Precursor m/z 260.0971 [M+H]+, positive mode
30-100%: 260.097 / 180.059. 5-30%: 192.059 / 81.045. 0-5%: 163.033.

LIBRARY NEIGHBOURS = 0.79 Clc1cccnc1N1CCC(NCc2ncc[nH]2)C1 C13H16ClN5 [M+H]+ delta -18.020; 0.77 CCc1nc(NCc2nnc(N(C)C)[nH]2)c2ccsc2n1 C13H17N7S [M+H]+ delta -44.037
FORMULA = C12H13N5S
PRECURSOR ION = C12H14N5S+
FRAGMENTS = 192.059 C9H10N3S+; 180.059 C8H10N3S+; 81.045 C4H5N2+
RDBE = 9
SMILES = Cc1nc(NCc2ncc[nH]2)c2c(C)csc2n1
NAME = N-[(1H-imidazol-2-yl)methyl]-2,5-dimethylthieno[2,3-d]pyrimidin-4-amine
INSTRUMENT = Bruker timsTOF Pro 2
COLLISION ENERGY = 20 eV
